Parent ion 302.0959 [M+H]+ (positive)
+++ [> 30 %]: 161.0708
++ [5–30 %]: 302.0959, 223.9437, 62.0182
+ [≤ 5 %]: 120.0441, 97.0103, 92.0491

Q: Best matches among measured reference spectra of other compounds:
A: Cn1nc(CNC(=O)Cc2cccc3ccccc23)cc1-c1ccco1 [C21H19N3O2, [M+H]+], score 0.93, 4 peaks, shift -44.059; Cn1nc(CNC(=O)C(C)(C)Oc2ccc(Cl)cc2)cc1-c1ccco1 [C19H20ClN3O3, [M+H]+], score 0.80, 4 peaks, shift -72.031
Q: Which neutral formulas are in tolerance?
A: C9H14F3N3O5 (+0.2 ppm), C15H15N3O2S (+0.4 ppm), C10H18F2NO5P (-1.5 ppm); 20 CHNOPSFCl formulas within 5 ppm
Q: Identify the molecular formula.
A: C15H15N3O2S
Q: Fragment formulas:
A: 161.0708 C9H9N2O+; 97.0103 C5H5S+
Q: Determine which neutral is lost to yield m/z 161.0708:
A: C6H7NOS
Q: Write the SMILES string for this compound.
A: Cn1nc(CNC(=O)Cc2cccs2)cc1-c1ccco1
Q: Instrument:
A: Orbitrap ID-X
Q: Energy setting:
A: NCE 20/30/60 merged
